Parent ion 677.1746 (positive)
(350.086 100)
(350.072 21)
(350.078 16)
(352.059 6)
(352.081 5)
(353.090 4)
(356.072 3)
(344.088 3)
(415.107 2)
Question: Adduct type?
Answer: [2M+Na]+
Question: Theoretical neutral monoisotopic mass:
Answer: 327.0929
Question: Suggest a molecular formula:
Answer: C18H17NO3S
Question: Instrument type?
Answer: Bruker timsTOF Pro 2
Question: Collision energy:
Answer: 20 eV
Question: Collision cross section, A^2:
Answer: 235.2
